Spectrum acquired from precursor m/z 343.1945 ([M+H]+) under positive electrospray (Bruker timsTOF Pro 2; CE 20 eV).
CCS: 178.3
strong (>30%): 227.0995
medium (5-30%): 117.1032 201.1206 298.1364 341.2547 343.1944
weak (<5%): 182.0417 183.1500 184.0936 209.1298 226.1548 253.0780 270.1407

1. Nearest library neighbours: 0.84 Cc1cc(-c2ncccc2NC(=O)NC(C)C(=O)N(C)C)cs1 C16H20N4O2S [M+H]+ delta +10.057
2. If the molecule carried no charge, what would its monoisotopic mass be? 342.1867
3. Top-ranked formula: C16H24F2N4O2
4. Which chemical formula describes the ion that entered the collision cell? C16H25F2N4O2+
5. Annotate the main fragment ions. 298.1364 C14H18F2N3O2+, 227.0995 C11H13F2N2O+, 201.1206 C10H15F2N2+, 117.1032 C5H13N2O+
6. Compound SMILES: Fc1cccc(F)c1C(CNC(=O)NC(C)C(=O)N(C)C)N(C)C
